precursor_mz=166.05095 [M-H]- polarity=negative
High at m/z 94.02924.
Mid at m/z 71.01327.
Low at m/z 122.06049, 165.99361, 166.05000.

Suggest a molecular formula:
C8H9NO3
Give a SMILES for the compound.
CC(Oc1cccnc1)C(=O)O
Proposed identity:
2-(pyridin-3-yloxy)propanoic acid
MS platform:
Orbitrap ID-X
Which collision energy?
20% (normalized)
